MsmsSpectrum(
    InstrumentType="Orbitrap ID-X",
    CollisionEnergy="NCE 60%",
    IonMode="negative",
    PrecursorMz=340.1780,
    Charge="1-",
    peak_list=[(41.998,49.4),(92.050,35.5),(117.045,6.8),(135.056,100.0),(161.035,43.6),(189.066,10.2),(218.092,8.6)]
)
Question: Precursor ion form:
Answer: [M-H]-
Question: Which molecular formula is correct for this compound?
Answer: C18H23N5O2
Question: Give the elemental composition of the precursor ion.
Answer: C18H22N5O2-
Question: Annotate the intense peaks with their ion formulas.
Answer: 189.066 C10H9N2O2-; 161.035 C8H5N2O2-; 92.050 C6H6N-; 41.998 CNO-
Question: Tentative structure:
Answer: CCn1cnc2c1CCN(C(C)C(=O)Nc1ccc(C(N)=O)cc1)C2
